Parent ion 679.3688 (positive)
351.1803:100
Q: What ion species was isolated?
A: [2M+Na]+
Q: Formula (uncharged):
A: C18H24N4O2
Q: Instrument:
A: Bruker timsTOF Pro 2
Q: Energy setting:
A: stepped 20/40/60 eV
Q: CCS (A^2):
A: 266.4
